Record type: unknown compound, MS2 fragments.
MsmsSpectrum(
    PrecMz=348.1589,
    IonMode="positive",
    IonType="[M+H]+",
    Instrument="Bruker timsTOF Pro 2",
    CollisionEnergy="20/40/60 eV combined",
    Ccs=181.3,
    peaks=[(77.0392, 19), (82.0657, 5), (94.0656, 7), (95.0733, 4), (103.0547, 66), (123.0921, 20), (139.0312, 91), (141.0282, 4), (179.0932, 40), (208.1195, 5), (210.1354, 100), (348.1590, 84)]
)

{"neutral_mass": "347.1513", "precursor_ion": "C17H23ClN5O+", "fragments": "210.1354 C9H16N5O+, 139.0312 C8H8Cl+, 103.0547 C8H7+", "diagnostic_ions": "77.0392 = phenyl", "formula": "C17H22ClN5O", "rdbe": "9", "groups": "amide; tertiary amine; benzene ring; piperidine; aryl chloride", "smiles": "CNC(=O)c1nc(C2CCN(C(C)c3ccccc3Cl)CC2)n[nH]1"}
